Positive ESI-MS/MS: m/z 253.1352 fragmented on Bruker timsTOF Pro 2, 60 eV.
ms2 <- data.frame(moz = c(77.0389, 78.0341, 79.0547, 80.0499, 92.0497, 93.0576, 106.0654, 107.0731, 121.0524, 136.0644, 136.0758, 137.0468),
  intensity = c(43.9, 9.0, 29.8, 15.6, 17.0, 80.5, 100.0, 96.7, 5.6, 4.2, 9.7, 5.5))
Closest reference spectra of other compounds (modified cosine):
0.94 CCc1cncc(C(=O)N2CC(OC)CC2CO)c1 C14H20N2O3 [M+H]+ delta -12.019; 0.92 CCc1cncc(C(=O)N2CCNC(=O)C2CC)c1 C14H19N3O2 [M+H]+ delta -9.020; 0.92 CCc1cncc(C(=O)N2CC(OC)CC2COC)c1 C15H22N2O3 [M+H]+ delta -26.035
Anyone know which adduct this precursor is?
[M+H]+
Suggest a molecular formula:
C13H17FN2O2
What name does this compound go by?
[(2S,4S)-1-(5-ethylpyridine-3-carbonyl)-4-fluoropyrrolidin-2-yl]methanol
Give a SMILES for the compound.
CCc1cncc(C(=O)N2CC(F)CC2CO)c1
